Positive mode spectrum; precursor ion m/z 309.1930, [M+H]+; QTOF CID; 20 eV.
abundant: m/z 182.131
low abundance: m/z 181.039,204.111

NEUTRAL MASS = 308.1848
FORMULA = C15H24N4O3
FRAGMENTS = 182.131 C9H16N3O+
SMILES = Cc1cc(CN2CCN(C(=O)NCC3CCOC3)CC2)no1
NAME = 4-[(5-methyl-1,2-oxazol-3-yl)methyl]-N-[(oxolan-3-yl)methyl]piperazine-1-carboxamide
